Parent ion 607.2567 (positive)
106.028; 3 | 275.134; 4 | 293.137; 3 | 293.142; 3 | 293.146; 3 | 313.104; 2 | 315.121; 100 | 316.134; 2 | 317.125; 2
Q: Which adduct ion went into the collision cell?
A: [2M+Na]+
Q: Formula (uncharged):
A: C17H16N4O
Q: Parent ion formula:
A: C34H32N8NaO2+
Q: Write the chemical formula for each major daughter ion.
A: 315.121 C17H16N4NaO+; 106.028 C6H4NO+
Q: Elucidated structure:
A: O=C(Nc1cc(CCc2ccccc2)n[nH]1)c1ccccn1
Q: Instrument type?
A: Bruker timsTOF Pro 2
Q: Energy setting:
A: stepped 20/40/60 eV
Q: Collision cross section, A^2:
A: 242.6
